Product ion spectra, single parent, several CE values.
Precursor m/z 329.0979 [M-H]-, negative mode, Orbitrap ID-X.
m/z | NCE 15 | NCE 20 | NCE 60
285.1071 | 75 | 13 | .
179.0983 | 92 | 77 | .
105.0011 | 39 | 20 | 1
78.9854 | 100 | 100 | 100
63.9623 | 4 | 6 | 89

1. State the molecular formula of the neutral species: C14H19FN2O4S
2. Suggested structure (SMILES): O=C(O)CS(=O)(=O)CCN1CCN(c2ccc(F)cc2)CC1
